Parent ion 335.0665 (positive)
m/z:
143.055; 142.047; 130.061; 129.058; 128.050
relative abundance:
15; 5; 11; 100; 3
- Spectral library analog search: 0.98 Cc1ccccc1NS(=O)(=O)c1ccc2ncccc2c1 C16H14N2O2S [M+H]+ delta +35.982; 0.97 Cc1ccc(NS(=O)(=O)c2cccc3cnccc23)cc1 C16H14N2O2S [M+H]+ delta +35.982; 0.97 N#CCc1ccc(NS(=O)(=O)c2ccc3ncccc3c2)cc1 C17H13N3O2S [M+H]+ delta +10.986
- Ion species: [M+H]+
- Monoisotopic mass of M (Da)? 334.0588
- Give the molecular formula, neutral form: C16H12F2N2O2S
- From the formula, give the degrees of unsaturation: 11
- In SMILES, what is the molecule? c1cnc2ccc(S(=O)(=O)N(C)c3cc(F)ccc3F)cc2c1
- MS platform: Bruker timsTOF Pro 2
- CE: 40 eV
- Collision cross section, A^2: 173.4
